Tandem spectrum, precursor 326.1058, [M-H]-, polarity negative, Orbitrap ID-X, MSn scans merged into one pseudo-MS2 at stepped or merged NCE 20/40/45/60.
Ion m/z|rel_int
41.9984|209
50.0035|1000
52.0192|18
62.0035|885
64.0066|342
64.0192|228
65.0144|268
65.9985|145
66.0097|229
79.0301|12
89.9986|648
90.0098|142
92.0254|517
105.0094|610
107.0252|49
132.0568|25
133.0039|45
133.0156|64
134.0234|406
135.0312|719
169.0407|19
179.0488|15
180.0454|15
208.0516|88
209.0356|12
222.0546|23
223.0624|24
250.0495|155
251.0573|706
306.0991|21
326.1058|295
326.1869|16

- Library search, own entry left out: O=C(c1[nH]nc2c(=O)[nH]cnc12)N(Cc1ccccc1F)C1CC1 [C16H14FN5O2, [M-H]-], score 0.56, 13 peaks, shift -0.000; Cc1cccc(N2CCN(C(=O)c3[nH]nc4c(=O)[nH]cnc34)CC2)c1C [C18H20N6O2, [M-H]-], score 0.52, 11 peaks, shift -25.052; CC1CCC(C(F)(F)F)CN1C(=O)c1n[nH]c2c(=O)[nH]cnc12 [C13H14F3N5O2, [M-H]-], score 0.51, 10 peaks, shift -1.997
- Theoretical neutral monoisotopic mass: 327.1132
- Which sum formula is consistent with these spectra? C16H14FN5O2
- Which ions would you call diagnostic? 41.9984 = cyanate
- Connectivity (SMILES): O=C(c1[nH]nc2nc[nH]c(=O)c12)N(Cc1ccccc1F)C1CC1
